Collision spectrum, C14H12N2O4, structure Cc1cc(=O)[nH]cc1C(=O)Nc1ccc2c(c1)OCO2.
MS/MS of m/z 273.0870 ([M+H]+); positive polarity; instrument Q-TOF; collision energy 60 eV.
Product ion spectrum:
{"masses": [65.039, 78.034, 80.013, 80.050, 81.034, 90.034, 91.041, 92.049, 106.028, 108.045, 115.054, 121.028, 136.039, 140.049, 142.067, 170.062],
 "heights": [16, 9, 7, 100, 4, 5, 23, 23, 12, 94, 17, 7, 57, 4, 7, 4],
 "assignment": ["C5H5+", "C5H4N+", "", "C5H6N+", "C5H5O+", "C6H4N+", "C6H5N+", "C6H6N+", "C6H4NO+", "C6H6NO+", "", "C7H5O2+", "C7H6NO2+", "", "", ""]}
CCS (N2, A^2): 165.0
